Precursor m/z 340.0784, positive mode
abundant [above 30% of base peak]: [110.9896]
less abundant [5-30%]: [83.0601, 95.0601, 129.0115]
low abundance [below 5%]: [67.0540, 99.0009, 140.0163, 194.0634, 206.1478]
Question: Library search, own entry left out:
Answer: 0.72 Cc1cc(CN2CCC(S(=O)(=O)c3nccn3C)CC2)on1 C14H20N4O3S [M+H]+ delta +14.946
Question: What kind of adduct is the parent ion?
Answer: [M+H]+
Question: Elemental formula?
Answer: C14H17N3O3S2
Question: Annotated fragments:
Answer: 129.0115 C4H5N2OS+, 110.9896 C5H3OS+, 83.0601 C4H7N2+
Question: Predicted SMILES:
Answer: Cn1ccnc1S(=O)(=O)C1CCN(C(=O)c2ccsc2)CC1
Question: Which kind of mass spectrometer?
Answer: Orbitrap ID-X
Question: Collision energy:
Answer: 60% (normalized)
